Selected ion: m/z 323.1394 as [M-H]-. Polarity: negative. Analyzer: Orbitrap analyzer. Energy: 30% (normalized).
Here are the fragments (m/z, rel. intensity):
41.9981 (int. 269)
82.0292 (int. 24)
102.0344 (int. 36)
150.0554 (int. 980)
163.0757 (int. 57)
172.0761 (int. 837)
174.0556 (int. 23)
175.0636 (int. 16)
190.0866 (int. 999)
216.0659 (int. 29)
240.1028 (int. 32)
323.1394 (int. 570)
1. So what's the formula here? C19H20N2O3
2. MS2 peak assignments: 190.0866 C11H12NO2-, 172.0761 C11H10NO-, 163.0757 C10H11O2-, 150.0554 C8H8NO2-, 41.9981 CNO-
3. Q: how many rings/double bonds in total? 11
4. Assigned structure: N1C(=O)CCC(NC(=O)c2cccc(OC)c2)C1c1ccccc1
5. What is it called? rac-3-methoxy-N-[(2R,3S)-6-oxo-2-phenylpiperidin-3-yl]benzamide
